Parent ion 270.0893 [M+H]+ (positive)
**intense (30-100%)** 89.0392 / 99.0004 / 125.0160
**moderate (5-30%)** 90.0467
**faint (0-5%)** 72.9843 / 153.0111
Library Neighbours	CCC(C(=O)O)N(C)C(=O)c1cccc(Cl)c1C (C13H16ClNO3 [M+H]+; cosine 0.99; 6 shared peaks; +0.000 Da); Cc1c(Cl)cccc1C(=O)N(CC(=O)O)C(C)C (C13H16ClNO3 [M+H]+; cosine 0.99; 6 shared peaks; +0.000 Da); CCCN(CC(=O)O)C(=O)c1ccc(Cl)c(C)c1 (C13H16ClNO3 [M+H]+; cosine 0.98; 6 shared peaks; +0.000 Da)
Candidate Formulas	C13H16ClNO3 (+0.6 ppm), C9H17F2N3S2 (-4.4 ppm), C6H13ClFN7O2 (+6.3 ppm), C8H16FN3O4S (-9.4 ppm); 24 CHNOPSFCl formulas within 10 ppm
Formula	C13H16ClNO3
Fragments	153.0111 C8H6ClO+; 125.0160 C7H6Cl+; 90.0467 C7H6+; 89.0392 C7H5+
Groups	carboxylic acid, amide, benzene ring, aryl chloride
Name	(2R)-2-[(3-chloro-2-methylphenyl)formamido]-3-methylbutanoic acid
Smiles	Cc1c(Cl)cccc1C(=O)NC(C(=O)O)C(C)C
Instrument	Bruker timsTOF Pro 2
Collision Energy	60 eV
Ccs	160.3
